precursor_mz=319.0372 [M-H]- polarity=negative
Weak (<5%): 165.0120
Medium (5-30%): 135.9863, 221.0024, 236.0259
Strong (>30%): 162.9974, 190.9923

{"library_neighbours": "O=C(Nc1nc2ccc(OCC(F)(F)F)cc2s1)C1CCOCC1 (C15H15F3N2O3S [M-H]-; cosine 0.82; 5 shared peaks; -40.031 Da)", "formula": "C12H11F3N2O3S", "fragments": "236.0259 C10H8N2O3S-, 190.9923 C8H3N2O2S-, 162.9974 C7H3N2OS-", "smiles": "COCC(=O)Nc1nc2ccc(OCC(F)(F)F)cc2s1", "instrument": "Bruker timsTOF Pro 2", "collision_energy": "40 eV", "ccs": "169.8"}
